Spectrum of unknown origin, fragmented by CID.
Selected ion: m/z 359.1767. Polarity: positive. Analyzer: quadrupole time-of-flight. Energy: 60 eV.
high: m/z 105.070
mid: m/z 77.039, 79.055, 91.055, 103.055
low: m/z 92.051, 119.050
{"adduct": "[M+H]+", "formula": "C23H22N2O2", "smiles": "Cc1ccccc1CN(Cc1ccccn1)C(=O)C1Cc2ccccc2O1"}
